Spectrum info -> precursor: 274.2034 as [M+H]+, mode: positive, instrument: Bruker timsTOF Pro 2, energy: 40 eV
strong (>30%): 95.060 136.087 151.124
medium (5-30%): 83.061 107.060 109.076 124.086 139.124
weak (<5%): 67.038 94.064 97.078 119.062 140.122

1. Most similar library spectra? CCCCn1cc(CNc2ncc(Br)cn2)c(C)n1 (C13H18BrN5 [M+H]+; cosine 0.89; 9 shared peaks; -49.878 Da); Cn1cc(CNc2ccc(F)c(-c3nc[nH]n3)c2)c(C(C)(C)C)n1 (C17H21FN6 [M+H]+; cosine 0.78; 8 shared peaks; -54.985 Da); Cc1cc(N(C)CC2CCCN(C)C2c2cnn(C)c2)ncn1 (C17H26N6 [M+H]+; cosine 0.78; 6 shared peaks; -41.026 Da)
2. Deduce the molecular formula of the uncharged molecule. C15H23N5
3. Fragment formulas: 151.124 C9H15N2+; 139.124 C8H15N2+; 136.087 C7H10N3+; 95.060 C5H7N2+; 83.061 C4H7N2+
4. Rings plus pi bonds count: 7
5. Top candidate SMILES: CCCCn1cc(CNc2nc(C)cc(C)n2)c(C)n1
6. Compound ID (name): N-[(1-butyl-3-methyl-1H-pyrazol-4-yl)methyl]-4,6-dimethylpyrimidin-2-amine
